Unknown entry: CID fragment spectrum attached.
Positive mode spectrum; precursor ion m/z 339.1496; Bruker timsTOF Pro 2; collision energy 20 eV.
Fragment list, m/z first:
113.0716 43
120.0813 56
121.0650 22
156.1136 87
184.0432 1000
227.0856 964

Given [M+H]+, one obtains M = 339.1496 - 1.0073 = 338.1423 Da.
Elemental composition C15H22N4O3S (+3.1 ppm, RDBE 7), picked from 51 formulas within 10 ppm.
Peak-by-peak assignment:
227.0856 C10H15N2O2S+, loss of C5H8N2O
184.0432 C8H10NO2S+, loss of C7H13N3O
156.1136 C7H14N3O+, loss of C8H9NO2S
113.0716 C5H9N2O+, loss of C10H14N2O2S
Observed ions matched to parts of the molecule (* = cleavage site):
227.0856 *CN(C)C(C)c1ccc(S(N)(=O)=O)cc1
184.0432 *C(C)c1ccc(S(N)(=O)=O)cc1
156.1136 *N(C)Cc1nc(CCC)no1
113.0716 *c1nc(CCC)no1
Our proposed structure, CCCc1noc(CN(C)C(C)c2ccc(S(N)(=O)=O)cc2)n1, matches the formula C15H22N4O3S.
